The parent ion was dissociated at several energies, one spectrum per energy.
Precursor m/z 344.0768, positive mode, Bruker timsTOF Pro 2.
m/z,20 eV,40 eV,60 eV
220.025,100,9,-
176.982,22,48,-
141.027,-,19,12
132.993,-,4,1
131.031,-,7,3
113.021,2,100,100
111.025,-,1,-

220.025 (C8H8F2NO2S+) dominates at low energy and 113.021 (C6H3F2+) at high energy.
{"adduct": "[M+H]+", "formula": "C15H15F2NO4S", "smiles": "N(CCOc1ccccc1OC)S(=O)(=O)c1cc(F)cc(F)c1"}
